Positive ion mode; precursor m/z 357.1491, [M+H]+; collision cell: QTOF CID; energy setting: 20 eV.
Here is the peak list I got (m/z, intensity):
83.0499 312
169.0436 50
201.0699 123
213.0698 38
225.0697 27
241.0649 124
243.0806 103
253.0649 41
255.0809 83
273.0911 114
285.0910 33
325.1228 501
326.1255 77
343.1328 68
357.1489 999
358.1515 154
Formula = C16H24N2O5S
Smiles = COC(=O)c1nc(NC(=O)CCOC2CCOCC2)sc1C(C)C
Name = methyl 2-[3-(oxan-4-yloxy)propanamido]-5-(propan-2-yl)-1,3-thiazole-4-carboxylate
